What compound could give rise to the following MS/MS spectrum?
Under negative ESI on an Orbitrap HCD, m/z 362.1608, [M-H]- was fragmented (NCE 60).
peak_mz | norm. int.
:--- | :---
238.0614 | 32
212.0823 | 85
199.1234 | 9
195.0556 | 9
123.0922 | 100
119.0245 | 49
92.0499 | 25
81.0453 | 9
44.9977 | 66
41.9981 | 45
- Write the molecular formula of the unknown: C20H21N5O2
- Annotation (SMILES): CC(C)(C)c1cc(C(=O)Nc2cccc(C(=O)Nc3ccncc3)c2)n[nH]1
